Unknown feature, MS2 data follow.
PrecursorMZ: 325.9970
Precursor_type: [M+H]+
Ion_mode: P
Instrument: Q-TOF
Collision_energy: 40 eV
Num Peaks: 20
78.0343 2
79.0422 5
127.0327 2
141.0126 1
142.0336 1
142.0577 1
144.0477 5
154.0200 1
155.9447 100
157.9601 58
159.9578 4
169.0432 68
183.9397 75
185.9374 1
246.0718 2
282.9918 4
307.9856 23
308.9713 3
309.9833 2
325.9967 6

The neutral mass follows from [M+H]+ as 325.9970 - 1.0073 = 324.9897 Da.
The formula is C12H12BrN3OS (+3.9 ppm, RDBE 8).
Subformula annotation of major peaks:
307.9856 C12H11BrN3S+, loss of water (H2O)
183.9397 C6H3BrNO+, loss of C6H10N2S
169.0432 C7H9N2OS+, loss of C5H4BrN
157.9601 C5H5BrN+, loss of C7H8N2OS
155.9447 C5H3BrN+, loss of C7H10N2OS
Interpreted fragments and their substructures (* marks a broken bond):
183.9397 *C(=O)c1cncc(Br)c1
169.0432 *C(=O)Nc1nc(CC)c(C)s1
157.9601 *c1cncc(Br)c1
155.9447 *c1cncc(Br)c1
The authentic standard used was 5-bromo-N-(4-ethyl-5-methyl-1,3-thiazol-2-yl)pyridine-3-carboxamide, C12H12BrN3OS, SMILES CCc1nc(NC(=O)c2cncc(Br)c2)sc1C.
